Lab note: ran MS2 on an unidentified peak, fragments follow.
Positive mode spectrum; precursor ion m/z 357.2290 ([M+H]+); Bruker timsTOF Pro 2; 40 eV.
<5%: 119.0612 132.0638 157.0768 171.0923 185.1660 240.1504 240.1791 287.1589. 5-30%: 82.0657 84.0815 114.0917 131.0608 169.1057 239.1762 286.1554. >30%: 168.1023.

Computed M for [M+H]+: 357.2290 - 1.0073 = 356.2217
10 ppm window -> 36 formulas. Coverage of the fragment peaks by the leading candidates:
C20H28N4O2 +1.4 ppm, 94%
C17H29FN4O3 -1.8 ppm, 74%
C18H33N2O3P -3.2 ppm, 74%
C17H32N4O2S -8.1 ppm, 78%
The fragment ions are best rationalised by C20H28N4O2 (delta +1.4 ppm, RDBE 9).
Interpretation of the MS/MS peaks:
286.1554 C16H20N3O2+, loss of pyrrolidine (C4H9N)
239.1762 C13H23N2O2+, loss of C7H6N2
168.1023 C9H14NO2+, loss of C11H15N3
131.0608 C8H7N2+, loss of C12H22N2O2
114.0917 C6H12NO+, loss of C14H17N3O
84.0815 C5H10N+, loss of C15H19N3O2
82.0657 C5H8N+, loss of C15H21N3O2
Here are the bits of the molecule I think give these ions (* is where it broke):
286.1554 *CC1CC(OC)CN1C(=O)CCn1cnc2ccccc21
239.1762 *CCC(=O)N1CC(OC)CC1CN1CCCC1
168.1023 *CCC(=O)N1CC(OC)CC1C*
131.0608 *Cn1cnc2ccccc21
Everything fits O(C)C1CC(CN2CCCC2)N(C(=O)CCn2cnc3ccccc32)C1, a C20H28N4O2 molecule.
Closely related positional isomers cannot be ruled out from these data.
